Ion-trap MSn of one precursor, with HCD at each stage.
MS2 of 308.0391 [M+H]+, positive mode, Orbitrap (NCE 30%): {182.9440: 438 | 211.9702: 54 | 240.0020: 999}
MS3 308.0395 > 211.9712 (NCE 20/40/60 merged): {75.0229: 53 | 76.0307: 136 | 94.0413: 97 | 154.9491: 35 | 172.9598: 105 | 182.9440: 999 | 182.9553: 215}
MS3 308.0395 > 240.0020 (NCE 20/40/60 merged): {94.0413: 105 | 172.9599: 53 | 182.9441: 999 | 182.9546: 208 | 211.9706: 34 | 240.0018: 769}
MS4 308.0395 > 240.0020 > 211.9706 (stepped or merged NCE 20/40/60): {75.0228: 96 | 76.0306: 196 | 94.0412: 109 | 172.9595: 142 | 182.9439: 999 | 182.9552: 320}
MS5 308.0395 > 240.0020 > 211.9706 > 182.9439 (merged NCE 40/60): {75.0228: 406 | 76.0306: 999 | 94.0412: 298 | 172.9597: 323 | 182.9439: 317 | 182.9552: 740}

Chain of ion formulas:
C13H15BrN3O+ -(C5H8N2)-> C8H7BrNO+
C13H15BrN3O+ -(C3H4N2)-> C10H11BrNO+ -(C2H4)-> C8H7BrNO+ -(CH3N)-> C7H4BrO+
FORMULA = C13H14BrN3O
SMILES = O=C(NCCCn1ccnc1)c1ccccc1Br
